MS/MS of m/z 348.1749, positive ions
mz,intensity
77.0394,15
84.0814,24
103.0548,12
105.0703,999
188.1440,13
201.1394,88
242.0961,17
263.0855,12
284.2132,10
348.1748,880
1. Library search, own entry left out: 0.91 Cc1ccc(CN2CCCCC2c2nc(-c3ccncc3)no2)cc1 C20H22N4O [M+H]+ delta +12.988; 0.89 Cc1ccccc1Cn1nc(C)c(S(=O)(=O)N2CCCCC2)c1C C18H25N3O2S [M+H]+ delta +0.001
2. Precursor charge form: [M+H]+
3. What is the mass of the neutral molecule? 347.1667
4. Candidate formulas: C10H27ClFN7OS (+1.7 ppm), C9H27FN7O2PS (+2.2 ppm), C18H25N3O2S (+2.5 ppm), C17H27ClFNO3 (+3.7 ppm), C11H22FN9OS (+7.0 ppm); 50 CHNOPSFCl formulas within 10 ppm
5. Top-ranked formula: C18H25N3O2S
6. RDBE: 8
7. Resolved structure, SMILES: CCN(C1CC1)S(=O)(=O)c1c(C)nn(Cc2cccc(C)c2)c1C
8. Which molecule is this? N-cyclopropyl-N-ethyl-3,5-dimethyl-1-[(3-methylphenyl)methyl]-1H-pyrazole-4-sulfonamide
9. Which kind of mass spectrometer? Bruker timsTOF Pro 2
10. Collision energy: 20 eV
11. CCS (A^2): 182.7
